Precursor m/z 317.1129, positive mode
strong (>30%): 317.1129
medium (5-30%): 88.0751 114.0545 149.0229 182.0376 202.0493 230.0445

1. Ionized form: [M+H]+
2. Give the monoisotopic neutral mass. 316.1059
3. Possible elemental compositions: C16H16N2O5 (-0.9 ppm), C12H12F4N6 (-1.1 ppm), C9H19ClF2N6S (+2.4 ppm), C11H25ClN2O2S2 (+3.2 ppm); 28 CHNOPSFCl formulas within 5 ppm
4. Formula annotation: C16H16N2O5
5. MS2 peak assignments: 230.0445 C12H8NO4+, 202.0493 C11H8NO3+, 114.0545 C5H8NO2+, 88.0751 C4H10NO+
6. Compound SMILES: O=C(Cc1cc(-c2ccc3c(c2)OCO3)on1)N1CCOCC1
7. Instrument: Orbitrap ID-X
8. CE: NCE 20%
